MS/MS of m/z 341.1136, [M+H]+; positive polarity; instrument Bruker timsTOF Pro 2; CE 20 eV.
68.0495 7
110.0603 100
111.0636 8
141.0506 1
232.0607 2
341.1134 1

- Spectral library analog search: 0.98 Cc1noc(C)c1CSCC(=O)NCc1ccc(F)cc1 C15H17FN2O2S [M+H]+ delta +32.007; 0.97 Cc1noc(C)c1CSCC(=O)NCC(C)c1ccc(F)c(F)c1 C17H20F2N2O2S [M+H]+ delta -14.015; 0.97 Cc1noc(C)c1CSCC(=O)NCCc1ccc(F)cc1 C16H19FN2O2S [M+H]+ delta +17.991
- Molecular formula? C16H18F2N2O2S
- For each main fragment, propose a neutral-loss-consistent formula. 110.0603 C6H8NO+, 68.0495 C4H6N+
- Annotated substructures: amide, thioether, benzene ring, aryl fluoride
- Elucidated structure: Cc1noc(C)c1CSCC(=O)NC(C)c1ccc(F)c(F)c1
